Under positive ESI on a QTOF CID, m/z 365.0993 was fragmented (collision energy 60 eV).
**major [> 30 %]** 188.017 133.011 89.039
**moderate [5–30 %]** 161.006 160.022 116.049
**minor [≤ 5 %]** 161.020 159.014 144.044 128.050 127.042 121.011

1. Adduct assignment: [M+H]+
2. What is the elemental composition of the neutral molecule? C17H20N2O3S2
3. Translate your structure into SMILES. CCS(=O)(=O)C1CCN(C(=O)c2ncsc2-c2ccccc2)CC1
